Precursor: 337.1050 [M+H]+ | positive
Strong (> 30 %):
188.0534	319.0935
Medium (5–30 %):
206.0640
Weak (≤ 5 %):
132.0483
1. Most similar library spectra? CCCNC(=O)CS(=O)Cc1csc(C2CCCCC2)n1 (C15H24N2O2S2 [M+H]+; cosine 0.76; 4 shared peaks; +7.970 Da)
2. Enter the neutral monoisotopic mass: 336.0966
3. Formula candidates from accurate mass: C24H16S (+1.3 ppm), C16H20N2O2S2 (+3.3 ppm), C17H21O3PS (+8.4 ppm); 93 CHNOPSFCl formulas within 10 ppm
4. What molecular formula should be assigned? C16H20N2O2S2
5. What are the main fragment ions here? 319.0935 C16H19N2OS2+, 188.0534 C11H10NS+
6. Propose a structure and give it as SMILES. CCCNC(=O)CS(=O)Cc1csc(Cc2ccccc2)n1
7. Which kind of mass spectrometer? Bruker timsTOF Pro 2
8. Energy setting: 20 eV
9. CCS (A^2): 176.3
